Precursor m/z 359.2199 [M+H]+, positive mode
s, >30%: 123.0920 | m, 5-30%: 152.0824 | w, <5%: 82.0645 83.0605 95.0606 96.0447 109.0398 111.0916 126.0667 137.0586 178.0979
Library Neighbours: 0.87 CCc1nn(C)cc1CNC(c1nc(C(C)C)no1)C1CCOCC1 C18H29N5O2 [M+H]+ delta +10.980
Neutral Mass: 358.2117
Formula: C18H26N6O2
Fragments: 152.0824 C7H10N3O+; 123.0920 C7H11N2+; 109.0398 C5H5N2O+; 95.0606 C5H7N2+
Smiles: COc1ccnc(N2CCN(C(=O)CCc3c(C)nn(C)c3C)CC2)n1
Instrument: Bruker timsTOF Pro 2
Collision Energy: 60 eV
Ccs: 177.7
